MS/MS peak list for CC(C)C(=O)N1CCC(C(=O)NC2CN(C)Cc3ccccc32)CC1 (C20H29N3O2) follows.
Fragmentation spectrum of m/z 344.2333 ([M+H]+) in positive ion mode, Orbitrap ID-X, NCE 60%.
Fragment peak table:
105.0696 <9>
112.0754 <3>
130.0649 <4>
131.0727 <9>
144.0805 <100>
146.0961 <32>
